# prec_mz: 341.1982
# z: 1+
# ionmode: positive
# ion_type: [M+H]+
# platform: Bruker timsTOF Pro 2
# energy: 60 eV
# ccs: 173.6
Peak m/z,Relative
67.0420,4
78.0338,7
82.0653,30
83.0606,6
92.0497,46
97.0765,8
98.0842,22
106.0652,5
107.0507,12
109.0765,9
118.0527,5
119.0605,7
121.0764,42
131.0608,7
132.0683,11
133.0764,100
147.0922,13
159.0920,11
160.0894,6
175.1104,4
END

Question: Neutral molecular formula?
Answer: C19H24N4O2
Question: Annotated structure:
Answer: CN1CCN(c2ncccc2CNC(=O)Cc2ccccc2O)CC1
Question: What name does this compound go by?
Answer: 2-(2-hydroxyphenyl)-N-{[2-(4-methylpiperazin-1-yl)pyridin-3-yl]methyl}acetamide
